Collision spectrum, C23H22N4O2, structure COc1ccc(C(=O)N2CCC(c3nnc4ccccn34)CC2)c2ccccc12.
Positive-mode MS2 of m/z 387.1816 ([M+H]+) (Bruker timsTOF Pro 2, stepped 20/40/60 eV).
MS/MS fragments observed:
[
[114.047] 26
[127.055] 78
[142.042] 70
[157.065] 212
[185.060] 999
[387.182] 72
]
CCS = 194.0
